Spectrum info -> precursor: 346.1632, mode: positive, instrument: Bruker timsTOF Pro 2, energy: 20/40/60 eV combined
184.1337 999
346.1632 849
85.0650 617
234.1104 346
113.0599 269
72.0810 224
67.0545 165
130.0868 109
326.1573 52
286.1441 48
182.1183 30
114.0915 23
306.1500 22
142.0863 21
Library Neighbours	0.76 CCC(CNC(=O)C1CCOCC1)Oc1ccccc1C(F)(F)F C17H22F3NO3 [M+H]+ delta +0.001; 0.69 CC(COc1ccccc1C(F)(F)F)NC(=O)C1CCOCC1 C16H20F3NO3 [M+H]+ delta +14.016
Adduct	[M+H]+
Formula	C17H22F3NO3
Fragments	234.1104 C11H15F3NO+, 184.1337 C10H18NO2+, 85.0650 C5H9O+
Groups	amide, benzene ring, trifluoromethyl
Smiles	CCC(CNC(=O)C1CCOCC1)Oc1cccc(C(F)(F)F)c1
